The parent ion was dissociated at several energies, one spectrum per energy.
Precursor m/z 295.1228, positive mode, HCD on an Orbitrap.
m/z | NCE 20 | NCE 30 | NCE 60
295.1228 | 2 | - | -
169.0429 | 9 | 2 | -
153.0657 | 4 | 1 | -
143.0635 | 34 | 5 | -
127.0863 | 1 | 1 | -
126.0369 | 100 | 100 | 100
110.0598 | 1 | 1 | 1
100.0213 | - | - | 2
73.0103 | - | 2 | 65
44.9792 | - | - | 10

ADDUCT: [M+H]+
FRAGMENTS: 143.0635 C6H11N2S+, 126.0369 C6H8NS+
FORMULA: C13H18N4O2S
NAME: 3-(5-ethyl-3-methyl-1,2-oxazol-4-yl)-1-[1-(5-methyl-1,3-thiazol-2-yl)ethyl]urea
SMILES: CCc1onc(C)c1NC(=O)NC(C)c1ncc(C)s1
